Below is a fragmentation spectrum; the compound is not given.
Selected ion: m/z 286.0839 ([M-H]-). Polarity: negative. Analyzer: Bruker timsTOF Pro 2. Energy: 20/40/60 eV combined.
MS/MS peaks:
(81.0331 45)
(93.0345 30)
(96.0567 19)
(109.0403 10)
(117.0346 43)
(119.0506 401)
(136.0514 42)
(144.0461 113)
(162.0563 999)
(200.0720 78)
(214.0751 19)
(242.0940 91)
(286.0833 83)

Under [M-H]-, neutral M equals 286.0839 + 1.0073 = 287.0912 Da.
Within 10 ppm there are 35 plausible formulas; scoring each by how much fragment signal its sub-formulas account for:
C14H13N3O4 +2.0 ppm, 97%
C9H14ClN7O2 +5.0 ppm, 92%
C8H14N7O3P +5.6 ppm, 92%
C13H16F2NO2P +8.7 ppm, 88%
Going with C14H13N3O4 here - most fragments fit it, +2.0 ppm off, RDBE 10.
Reading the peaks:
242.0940 C13H12N3O2-, loss of carbon dioxide (CO2)
162.0563 C9H8NO2-, loss of C5H4N2O2
144.0461 C9H6NO-, loss of C5H6N2O3
136.0514 C6H6N3O-, loss of C8H6O3
119.0506 C8H7O-, loss of C6H5N3O3
117.0346 C8H5O-, loss of C6H7N3O3
Which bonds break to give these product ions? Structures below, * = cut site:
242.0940 *Cn1ccc(NC(=O)C2Cc3ccccc3O2)n1
162.0563 *NC(=O)C1Cc2ccccc2O1
119.0506 *C1Cc2ccccc2O1
117.0346 *C1Cc2ccccc2O1
The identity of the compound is O=C(O)Cn1ccc(NC(=O)C2Cc3ccccc3O2)n1, formula C14H13N3O4.
